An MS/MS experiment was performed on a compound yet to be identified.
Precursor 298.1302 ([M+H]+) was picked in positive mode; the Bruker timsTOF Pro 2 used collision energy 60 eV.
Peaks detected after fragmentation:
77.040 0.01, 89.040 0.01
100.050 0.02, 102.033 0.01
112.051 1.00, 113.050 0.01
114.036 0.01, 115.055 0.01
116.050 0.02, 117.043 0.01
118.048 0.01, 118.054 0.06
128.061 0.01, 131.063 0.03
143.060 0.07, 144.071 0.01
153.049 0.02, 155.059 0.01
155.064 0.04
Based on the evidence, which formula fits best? C15H15N5O2
Groups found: amide, nitrile, benzene ring
Propose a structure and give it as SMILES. c1cc(N(C(=O)Cn2ncn(C)c2=O)C2CC2)ccc1C#N
